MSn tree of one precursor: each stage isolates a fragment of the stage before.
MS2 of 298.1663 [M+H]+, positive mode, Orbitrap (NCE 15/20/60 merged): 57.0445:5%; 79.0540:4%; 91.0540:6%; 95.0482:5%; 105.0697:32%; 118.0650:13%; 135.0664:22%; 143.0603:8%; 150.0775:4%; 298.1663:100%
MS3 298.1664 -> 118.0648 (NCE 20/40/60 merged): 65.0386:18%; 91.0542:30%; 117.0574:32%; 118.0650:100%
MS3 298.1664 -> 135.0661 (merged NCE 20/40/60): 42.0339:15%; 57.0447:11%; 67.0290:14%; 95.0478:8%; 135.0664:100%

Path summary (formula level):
C16H20N5O+ -(C8H12N4O)-> C8H8N+
C16H20N5O+ -(C10H13NO)-> C6H7N4+
Which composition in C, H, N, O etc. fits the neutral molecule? C16H19N5O. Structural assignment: C(C)OCc1ccccc1CNc1ccc2nc(C)nn2n1.
